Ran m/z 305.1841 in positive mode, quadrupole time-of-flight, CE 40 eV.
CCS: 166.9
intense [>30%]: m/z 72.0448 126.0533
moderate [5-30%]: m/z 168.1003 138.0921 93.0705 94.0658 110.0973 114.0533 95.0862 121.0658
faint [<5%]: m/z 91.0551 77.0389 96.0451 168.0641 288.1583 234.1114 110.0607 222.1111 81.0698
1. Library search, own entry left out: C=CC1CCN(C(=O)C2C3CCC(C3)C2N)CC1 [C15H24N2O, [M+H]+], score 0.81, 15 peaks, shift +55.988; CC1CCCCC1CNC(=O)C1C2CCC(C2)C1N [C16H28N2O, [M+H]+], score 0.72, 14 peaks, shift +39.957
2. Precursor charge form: [M+H]+
3. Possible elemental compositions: C15H23F3N2O (+1.9 ppm), C8H20F4N8 (+7.0 ppm), C12H24N4O5 (+7.1 ppm), C15H29ClN2S (+9.3 ppm); 16 CHNOPSFCl formulas within 10 ppm
4. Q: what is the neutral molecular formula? C15H23F3N2O
5. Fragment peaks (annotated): 168.1003 C7H13F3N+; 126.0533 C4H7F3N+; 72.0448 C3H6NO+
6. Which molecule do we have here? 3-amino-N-(cyclopropylmethyl)-N-(3,3,3-trifluoropropyl)bicyclo[2.2.1]heptane-2-carboxamide
7. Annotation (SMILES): C1CC2CC1C(N)C2C(=O)N(CCC(F)(F)F)CC1CC1
